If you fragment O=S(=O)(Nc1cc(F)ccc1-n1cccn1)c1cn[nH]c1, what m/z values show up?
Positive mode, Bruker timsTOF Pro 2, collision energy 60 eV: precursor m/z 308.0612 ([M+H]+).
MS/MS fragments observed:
mass_to_charge = [149.052, 137.052, 176.063, 110.041, 122.041, 156.056, 161.052, 136.044, 160.043, 131.061, 83.030, 158.073, 117.046, 95.030, 151.068, 130.054];
abundance = [100, 67, 57, 14, 8, 8, 6, 5, 5, 4, 4, 3, 3, 3, 3, 3];
label = ["", "", "C9H7FN3+", "C6H5FN+", "", "C9H6N3+", "C9H6FN2+", "", "", "", "", "", "", "C6H4F+", "", ""]
